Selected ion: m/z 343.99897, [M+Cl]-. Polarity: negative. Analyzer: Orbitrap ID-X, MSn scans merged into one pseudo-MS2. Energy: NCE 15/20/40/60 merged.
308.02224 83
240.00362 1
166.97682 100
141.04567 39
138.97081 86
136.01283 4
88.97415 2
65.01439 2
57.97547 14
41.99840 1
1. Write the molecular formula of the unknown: C12H6F3N5S
2. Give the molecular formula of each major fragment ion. 308.02224 C12H5F3N5S-
3. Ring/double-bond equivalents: 11
4. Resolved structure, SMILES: FC(F)(F)c1nnc2sc(-c3c[nH]c4ccccc34)nn12
